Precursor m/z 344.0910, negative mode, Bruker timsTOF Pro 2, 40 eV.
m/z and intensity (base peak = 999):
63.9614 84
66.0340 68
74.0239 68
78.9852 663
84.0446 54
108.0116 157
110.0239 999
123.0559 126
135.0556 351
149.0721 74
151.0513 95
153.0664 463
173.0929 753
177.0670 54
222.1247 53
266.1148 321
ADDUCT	[M-H]-
FORMULA	C13H19N3O6S
SMILES	CS(=O)(=O)N(CC(=O)O)CC1CN(C(=O)c2ccc[nH]2)CCO1
